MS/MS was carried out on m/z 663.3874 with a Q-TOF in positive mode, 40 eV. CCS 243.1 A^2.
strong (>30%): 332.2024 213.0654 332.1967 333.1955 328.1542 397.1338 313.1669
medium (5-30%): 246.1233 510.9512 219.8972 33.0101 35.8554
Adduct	[2M+H]+
Formula	C18H25N3O3
Fragments	332.1967 C18H26N3O3+, 246.1233 C13H16N3O2+
Groups	lactam; methoxy; urea; benzene ring
Smiles	N(CC1(c2ccc(OC)cc2)CCC1)C(=O)NC1CC(=O)N(C)C1
